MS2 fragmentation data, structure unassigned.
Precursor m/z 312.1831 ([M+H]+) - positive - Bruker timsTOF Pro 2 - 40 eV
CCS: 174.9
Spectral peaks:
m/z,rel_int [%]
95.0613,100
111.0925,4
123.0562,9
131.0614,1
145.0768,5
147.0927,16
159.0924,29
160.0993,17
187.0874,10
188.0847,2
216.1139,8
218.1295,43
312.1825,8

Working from [M+H]+: M = 312.1831 - 1.0073 = 311.1758 Da.
19 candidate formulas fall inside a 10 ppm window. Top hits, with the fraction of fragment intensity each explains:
C14H22FN5O2 +0.2 ppm, 92%
C15H26N3O2P -1.4 ppm, 92%
C17H21N5O +3.9 ppm, 100%
Given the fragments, C17H21N5O is the most plausible formula (+3.9 ppm; RDBE 10).
Identify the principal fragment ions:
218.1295 C12H16N3O+, loss of C5H6N2
216.1139 C12H14N3O+, loss of C5H8N2
187.0874 C11H11N2O+, loss of C6H11N3
160.0993 C10H12N2+, loss of C7H10N3O
159.0924 C10H11N2+, loss of C7H11N3O
147.0927 C9H11N2+, loss of C8H11N3O
145.0768 C9H9N2+, loss of C8H13N3O
123.0562 C6H7N2O+, loss of C11H15N3
95.0613 C5H7N2+, loss of C12H15N3O
Suggested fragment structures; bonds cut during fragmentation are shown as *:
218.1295 *N(C)C(=O)Cn1c(CC)nc2ccccc21
216.1139 *N(C)C(=O)Cn1c(CC)nc2ccccc21
187.0874 *C(=O)Cn1c(CC)nc2ccccc21
160.0993 *Cn1c(CC)nc2ccccc21
The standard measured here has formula C17H21N5O and structure n1c(CC)n(CC(=O)N(C)Cc2cnn(C)c2)c2ccccc12.
